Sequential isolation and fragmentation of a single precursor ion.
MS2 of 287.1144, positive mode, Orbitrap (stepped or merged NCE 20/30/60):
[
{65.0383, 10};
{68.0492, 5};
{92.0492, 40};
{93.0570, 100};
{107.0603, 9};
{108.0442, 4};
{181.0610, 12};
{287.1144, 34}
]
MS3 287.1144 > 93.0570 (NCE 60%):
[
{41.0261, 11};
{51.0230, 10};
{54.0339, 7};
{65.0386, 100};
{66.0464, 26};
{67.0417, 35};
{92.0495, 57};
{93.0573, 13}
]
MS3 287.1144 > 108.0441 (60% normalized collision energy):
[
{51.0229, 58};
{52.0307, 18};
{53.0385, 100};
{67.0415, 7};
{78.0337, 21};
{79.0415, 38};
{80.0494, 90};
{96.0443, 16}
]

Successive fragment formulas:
C14H15N4O3+ -(C8H8N3O3)-> C6H7N+
C14H15N4O3+ -(C8H9N3O2)-> C6H6NO+
Fragmented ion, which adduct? [M+H]+
Molecular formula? C14H14N4O3
Any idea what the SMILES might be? O=C(NOCc1cccnc1)c1cc(=O)[nH]c(C2CC2)n1
